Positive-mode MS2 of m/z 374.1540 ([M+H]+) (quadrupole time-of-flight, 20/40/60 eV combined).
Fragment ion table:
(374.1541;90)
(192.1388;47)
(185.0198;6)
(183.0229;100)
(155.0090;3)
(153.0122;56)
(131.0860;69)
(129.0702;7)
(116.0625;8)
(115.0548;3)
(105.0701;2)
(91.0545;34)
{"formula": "C19H23N3O3S", "smiles": "O=C(Nc1nc2c(s1)COCC2)N1CCOC(CCc2ccccc2)C1", "name": "2-(2-phenylethyl)-N-{4H,6H,7H-pyrano[4,3-d][1,3]thiazol-2-yl}morpholine-4-carboxamide"}
